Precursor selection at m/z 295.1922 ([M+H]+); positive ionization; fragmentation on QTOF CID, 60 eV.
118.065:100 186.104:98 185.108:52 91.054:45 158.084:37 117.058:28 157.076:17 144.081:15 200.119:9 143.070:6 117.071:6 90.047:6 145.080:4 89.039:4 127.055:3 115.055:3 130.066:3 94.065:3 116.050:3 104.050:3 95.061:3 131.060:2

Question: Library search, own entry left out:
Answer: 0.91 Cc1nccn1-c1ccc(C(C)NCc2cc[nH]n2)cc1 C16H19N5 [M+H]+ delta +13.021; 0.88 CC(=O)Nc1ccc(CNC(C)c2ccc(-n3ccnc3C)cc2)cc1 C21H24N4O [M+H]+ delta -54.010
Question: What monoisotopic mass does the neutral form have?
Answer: 294.1844
Question: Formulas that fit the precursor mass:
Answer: C15H31FS2 (-0.7 ppm), C18H22N4 (+1.6 ppm), C14H27FO5 (+2.3 ppm); 16 CHNOPSFCl formulas within 10 ppm
Question: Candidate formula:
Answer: C18H22N4
Question: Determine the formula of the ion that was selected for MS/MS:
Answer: C18H23N4+
Question: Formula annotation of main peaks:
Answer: 186.104 C11H12N3+; 185.108 C12H13N2+; 158.084 C10H10N2+; 118.065 C8H8N+; 91.054 C7H7+
Question: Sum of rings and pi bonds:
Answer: 10
Question: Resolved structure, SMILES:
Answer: Cc1nccn1-c1ccc(C(C)NCc2cccn2C)cc1
